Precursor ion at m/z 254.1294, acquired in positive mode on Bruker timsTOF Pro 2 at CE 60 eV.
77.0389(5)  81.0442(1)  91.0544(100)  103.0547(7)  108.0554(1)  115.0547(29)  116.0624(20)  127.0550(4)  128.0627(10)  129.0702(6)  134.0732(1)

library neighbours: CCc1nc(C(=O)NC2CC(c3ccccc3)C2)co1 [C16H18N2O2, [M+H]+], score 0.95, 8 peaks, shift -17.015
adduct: [M+H]+
formula: C15H15N3O
fragments: 129.0702 C10H9+; 128.0627 C10H8+; 127.0550 C10H7+; 116.0624 C9H8+; 115.0547 C9H7+; 103.0547 C8H7+; 91.0544 C7H7+; 77.0389 C6H5+
groups: amide, benzene ring
smiles: O=C(Nc1cnccn1)C1(Cc2ccccc2)CC1
name: 1-benzyl-N-(pyrazin-2-yl)cyclopropane-1-carboxamide
